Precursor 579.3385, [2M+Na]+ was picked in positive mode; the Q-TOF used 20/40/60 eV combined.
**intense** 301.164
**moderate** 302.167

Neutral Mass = 278.1743
Formula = C14H22N4O2
Fragments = 301.164 C14H22N4NaO2+
